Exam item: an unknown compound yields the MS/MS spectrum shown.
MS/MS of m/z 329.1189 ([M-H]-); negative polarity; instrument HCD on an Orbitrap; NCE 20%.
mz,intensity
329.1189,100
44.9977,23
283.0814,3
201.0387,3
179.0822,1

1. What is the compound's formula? C15H18N6OS
2. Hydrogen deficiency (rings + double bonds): 10
3. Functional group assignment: nitrile; urea; piperidine; pyrazole
4. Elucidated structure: N#Cc1c(C)nsc1NC(=O)N1CCC(c2cnn(C)c2)CC1
